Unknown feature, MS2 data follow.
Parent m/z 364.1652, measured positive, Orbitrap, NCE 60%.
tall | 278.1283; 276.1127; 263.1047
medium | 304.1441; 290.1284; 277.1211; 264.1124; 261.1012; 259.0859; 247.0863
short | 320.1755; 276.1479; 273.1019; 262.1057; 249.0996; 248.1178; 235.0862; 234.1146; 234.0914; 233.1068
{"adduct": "[M+H]+", "formula": "C21H21N3O3", "class": "Organoheterocyclic compounds > Quinolines and derivatives > Quinoline carboxylic acids", "smiles": "CNc1ncc(-c2ccc3c(=O)c(C(=O)O)cn(C4CC4)c3c2C)cc1C", "name": "Ozenoxacin"}
